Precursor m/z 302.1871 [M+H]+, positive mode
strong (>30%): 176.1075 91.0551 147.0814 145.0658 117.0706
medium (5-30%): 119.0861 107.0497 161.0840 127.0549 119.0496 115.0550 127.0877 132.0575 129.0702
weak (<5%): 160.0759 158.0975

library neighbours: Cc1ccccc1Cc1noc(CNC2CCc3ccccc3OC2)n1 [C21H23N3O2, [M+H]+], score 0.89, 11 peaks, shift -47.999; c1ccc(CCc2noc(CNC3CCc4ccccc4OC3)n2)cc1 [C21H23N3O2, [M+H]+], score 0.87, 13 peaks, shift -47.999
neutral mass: 301.1790
formula: C17H23N3O2
diagnostic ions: 91.0551 = benzyl/tropylium
smiles: CC(C)(C)c1noc(CNC2CCc3ccccc3OC2)n1
instrument: Bruker timsTOF Pro 2
collision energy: 40 eV
ccs: 178.7
